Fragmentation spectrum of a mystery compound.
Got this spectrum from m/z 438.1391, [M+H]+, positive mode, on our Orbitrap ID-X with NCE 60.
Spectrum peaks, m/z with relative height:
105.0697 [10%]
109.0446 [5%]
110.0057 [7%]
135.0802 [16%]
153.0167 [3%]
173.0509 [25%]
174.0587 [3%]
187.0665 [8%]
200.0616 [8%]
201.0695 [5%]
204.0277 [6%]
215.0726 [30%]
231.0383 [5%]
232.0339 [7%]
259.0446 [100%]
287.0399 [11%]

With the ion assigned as [M+H]+, the free molecule has mass 438.1391 - 1.0073 = 437.1318.
Of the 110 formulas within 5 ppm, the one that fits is C22H20FN5O2S (-0.8 ppm, RDBE 15).
Key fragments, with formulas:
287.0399 C13H8FN4OS+, loss of C9H13NO
259.0446 C12H8FN4S+, loss of C10H13NO2
215.0726 C11H8FN4+, loss of C11H13NO2S
135.0802 C9H11O+, loss of C13H10FN5OS
109.0446 C7H6F+, loss of C15H15N5O2S; fluorobenzyl
105.0697 C8H9+, loss of C14H12FN5O2S
Bond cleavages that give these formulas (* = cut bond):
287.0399 *C(=O)CSc1nnc2ccc(-c3ccc(F)cc3)nn12
259.0446 *CSc1nnc2ccc(-c3ccc(F)cc3)nn12
215.0726 *c1nnc2ccc(-c3ccc(F)cc3)nn12
135.0802 *CCc1ccccc1OC
Output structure COc1ccccc1CCNC(=O)CSc1nnc2ccc(-c3ccc(F)cc3)nn12, formula C22H20FN5O2S.
